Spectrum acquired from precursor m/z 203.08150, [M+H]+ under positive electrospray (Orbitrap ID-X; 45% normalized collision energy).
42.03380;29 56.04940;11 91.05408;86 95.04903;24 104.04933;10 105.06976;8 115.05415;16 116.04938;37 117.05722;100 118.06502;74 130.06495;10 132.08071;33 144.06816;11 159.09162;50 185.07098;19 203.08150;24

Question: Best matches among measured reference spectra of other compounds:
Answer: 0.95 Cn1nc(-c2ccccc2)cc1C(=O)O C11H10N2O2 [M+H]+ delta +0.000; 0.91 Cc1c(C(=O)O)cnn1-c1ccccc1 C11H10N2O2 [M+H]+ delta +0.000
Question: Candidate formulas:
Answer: C11H10N2O2 (0.0 ppm), C8H14ClF3 (+3.0 ppm), C6H11ClN6 (+4.2 ppm), C6H13F3N2S (-4.6 ppm)
Question: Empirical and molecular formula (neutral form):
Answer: C11H10N2O2
Question: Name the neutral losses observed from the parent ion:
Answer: H2O (water) to 185.07098; CO2 (carbon dioxide) to 159.09162
Question: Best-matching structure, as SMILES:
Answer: Cn1ncc(C(=O)O)c1-c1ccccc1
